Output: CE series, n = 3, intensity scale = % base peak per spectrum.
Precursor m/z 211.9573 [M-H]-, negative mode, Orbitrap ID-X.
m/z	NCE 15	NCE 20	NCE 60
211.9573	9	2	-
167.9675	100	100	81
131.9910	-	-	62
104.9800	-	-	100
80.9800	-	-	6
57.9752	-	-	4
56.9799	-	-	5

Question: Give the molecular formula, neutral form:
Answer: C8H4ClNO2S
Question: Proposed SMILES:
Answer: O=C(O)c1csc2ncc(Cl)cc12
